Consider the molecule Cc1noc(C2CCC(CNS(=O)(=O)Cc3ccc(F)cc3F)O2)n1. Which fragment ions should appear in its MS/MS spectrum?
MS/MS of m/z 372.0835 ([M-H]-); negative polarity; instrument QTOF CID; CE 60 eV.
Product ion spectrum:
63.9624 518
64.9711 999
91.9820 308
97.0279 245
110.0411 765
134.0389 170
135.0449 103
138.0682 898
